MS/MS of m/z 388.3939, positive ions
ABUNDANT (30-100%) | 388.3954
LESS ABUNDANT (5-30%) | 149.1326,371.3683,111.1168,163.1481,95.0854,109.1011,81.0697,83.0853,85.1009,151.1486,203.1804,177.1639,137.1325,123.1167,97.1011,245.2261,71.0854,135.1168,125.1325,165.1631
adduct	[M+H]+
formula	C27H49N
fragments	371.3683 C27H47+, 163.1481 C12H19+, 149.1326 C11H17+, 111.1168 C8H15+, 95.0854 C7H11+
groups	primary amine, steroid-type tetracycle
smiles	CC(C)CCCC(C)C1CCC2C3CCC4CC(N)CCC4(C)C3CCC12C
instrument	Orbitrap ID-X
collision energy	NCE 20
